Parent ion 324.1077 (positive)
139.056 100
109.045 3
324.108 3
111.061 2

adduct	[M+H-NH3]+
formula	C16H21FN2O3S
fragments	139.056 C8H8FO+; 109.045 C7H6F+
smiles	COc1ccc(F)cc1CSCC(=O)N1CCCCC1C(N)=O
instrument	Bruker timsTOF Pro 2
collision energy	20 eV
